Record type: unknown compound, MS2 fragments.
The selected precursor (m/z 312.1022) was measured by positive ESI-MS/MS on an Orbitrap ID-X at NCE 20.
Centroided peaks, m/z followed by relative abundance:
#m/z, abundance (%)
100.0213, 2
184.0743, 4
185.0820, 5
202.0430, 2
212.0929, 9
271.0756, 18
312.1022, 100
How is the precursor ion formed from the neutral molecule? [M+H]+
Fragment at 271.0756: C12H11N6S+
Neutral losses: C2H3N (acetonitrile) to 271.0756
What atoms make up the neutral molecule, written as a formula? C14H13N7S
Suggested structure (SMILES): CC1=Nn2c(nnc2-c2cnn(-c3ccccc3)c2N)SC1
